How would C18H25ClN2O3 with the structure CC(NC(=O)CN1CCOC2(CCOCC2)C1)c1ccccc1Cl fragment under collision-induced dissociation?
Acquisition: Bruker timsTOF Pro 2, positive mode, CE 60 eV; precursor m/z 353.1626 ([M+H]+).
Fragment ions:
72.0455 5
77.0395 22
82.0656 6
96.0816 6
97.0654 22
103.0550 100
110.0609 7
110.0970 6
125.0843 20
139.0316 66
170.1182 19
CCS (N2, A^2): 184.4
